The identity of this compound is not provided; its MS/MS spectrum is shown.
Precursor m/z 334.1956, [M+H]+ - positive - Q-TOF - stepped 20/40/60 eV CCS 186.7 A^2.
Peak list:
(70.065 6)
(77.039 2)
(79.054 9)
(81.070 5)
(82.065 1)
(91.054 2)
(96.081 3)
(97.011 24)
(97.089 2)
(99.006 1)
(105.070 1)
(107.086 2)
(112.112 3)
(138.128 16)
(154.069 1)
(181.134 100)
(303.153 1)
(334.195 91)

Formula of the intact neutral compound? C18H27N3OS. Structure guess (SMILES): CN1C2CCCC1CC(NC(=O)N(Cc1cccs1)C1CC1)C2.
